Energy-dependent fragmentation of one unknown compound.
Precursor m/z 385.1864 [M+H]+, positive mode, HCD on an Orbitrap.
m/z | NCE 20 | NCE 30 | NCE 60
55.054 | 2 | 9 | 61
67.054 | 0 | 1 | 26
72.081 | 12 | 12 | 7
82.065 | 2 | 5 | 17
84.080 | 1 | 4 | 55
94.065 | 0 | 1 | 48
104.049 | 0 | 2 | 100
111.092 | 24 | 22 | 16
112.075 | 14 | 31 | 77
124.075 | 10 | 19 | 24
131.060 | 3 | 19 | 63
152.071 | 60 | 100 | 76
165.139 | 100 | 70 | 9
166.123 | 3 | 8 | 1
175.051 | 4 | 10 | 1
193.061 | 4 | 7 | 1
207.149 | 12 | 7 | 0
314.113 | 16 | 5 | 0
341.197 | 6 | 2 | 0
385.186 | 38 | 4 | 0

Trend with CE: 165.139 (C10H17N2+) dominant early, 104.049 (C7H6N+) dominant late.
Peak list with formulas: 314.113 C16H16N3O4+, 207.149 C12H19N2O+, 165.139 C10H17N2+, 152.071 C8H10NO2+, 131.060 C8H7N2+, 124.075 C7H10NO+, 112.075 C6H10NO+, 111.092 C6H11N2+. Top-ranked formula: C20H24N4O4. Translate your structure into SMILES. C1(CNC(=O)C2CCCN(C(=O)Cn3nc(-c4ccccc4)oc3=O)C2)CC1.
